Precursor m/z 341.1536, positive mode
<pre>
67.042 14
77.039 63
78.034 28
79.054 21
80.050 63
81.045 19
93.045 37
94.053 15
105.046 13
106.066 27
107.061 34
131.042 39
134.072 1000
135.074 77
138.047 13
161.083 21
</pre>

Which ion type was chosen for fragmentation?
[M+H]+
Candidate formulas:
C9H24N8O2S2 (-0.1 ppm), C14H18F2N6O2 (+1.2 ppm), C19H21ClN4 (+2.5 ppm), C18H26Cl2N2 (-2.9 ppm); 59 CHNOPSFCl formulas within 10 ppm
Neutral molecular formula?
C14H18F2N6O2
PRECURSOR_FORMULA:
C14H19F2N6O2+
Peak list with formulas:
134.072 C7H8N3+; 131.042 C5H5F2N2+
Any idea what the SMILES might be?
c1cn(CC(=O)NC2CCc3nc(COC)nn3C2)nc1C(F)F
Which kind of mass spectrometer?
Bruker timsTOF Pro 2
CE:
60 eV
CCS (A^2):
169.2
